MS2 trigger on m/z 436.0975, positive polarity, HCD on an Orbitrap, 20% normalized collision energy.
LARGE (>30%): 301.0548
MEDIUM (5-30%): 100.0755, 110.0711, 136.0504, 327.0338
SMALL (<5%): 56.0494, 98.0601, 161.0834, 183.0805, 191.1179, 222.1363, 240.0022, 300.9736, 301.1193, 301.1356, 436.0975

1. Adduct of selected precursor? [M+H]+
2. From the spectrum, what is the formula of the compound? C18H22BrN5O3
3. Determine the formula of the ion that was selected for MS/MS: C18H23BrN5O3+
4. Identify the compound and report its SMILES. Cc1cnc(NC(=O)Nc2cc(Br)c(C)cc2OCC2CNCCO2)cn1
5. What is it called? Rabusertib
